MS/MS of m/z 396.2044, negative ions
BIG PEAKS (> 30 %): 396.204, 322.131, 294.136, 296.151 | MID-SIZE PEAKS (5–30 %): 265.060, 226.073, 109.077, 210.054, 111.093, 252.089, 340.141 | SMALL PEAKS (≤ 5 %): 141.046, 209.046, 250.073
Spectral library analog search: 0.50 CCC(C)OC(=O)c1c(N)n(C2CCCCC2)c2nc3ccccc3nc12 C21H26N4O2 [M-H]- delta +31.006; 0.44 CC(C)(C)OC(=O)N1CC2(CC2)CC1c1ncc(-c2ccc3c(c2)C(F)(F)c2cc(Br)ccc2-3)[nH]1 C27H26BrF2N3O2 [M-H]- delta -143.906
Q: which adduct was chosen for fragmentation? [M-H]-
Formula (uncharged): C21H27N5O3
Interpreted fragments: 322.131 C17H16N5O2-, 296.151 C16H18N5O-, 294.136 C16H16N5O-
Structure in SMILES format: CC(C)CC(Nc1nc2c(cnn2-c2ccccc2)c(=O)[nH]1)C(=O)OC(C)(C)C
MS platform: Bruker timsTOF Pro 2
Which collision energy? stepped 20/40/60 eV
CCS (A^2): 206.8
